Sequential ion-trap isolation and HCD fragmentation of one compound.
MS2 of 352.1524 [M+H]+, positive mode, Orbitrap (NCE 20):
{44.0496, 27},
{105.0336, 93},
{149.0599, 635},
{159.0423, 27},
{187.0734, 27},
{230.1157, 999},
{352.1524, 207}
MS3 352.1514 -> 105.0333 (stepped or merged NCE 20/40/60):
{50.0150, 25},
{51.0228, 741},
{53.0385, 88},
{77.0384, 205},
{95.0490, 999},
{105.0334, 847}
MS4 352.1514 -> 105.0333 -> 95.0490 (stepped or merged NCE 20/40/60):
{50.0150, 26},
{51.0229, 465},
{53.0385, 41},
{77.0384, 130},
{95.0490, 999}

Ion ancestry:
C19H21F3NO2+ -(C12H16F3NO)-> C7H5O+
What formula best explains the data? C19H20F3NO2
Suggested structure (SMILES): CC(Cc1cccc(C(F)(F)F)c1)NCCOC(=O)c1ccccc1
Proper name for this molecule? benfluorex
